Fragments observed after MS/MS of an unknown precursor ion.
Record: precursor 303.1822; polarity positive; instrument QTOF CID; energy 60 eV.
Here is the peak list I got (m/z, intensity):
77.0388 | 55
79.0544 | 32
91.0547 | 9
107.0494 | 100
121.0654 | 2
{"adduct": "[M+H]+", "neutral_mass": "302.1743", "formula": "C16H22N4O2", "rdbe": "8", "groups": "urea; benzene ring; imidazole", "name": "3-[2-(1H-imidazol-1-yl)ethyl]-1-{[2-(propan-2-yloxy)phenyl]methyl}urea", "smiles": "CC(C)Oc1ccccc1CNC(=O)NCCn1ccnc1"}
